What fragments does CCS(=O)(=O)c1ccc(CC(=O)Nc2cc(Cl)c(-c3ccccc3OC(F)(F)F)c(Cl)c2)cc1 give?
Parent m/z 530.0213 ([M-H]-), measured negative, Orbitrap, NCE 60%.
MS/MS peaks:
STRONG [30-100%]:
154.0094
MEDIUM [5-30%]:
106.0424 183.0484 [C9H11O2S-]
WEAK [0-5%]:
63.9624 [O2S-] 185.9991
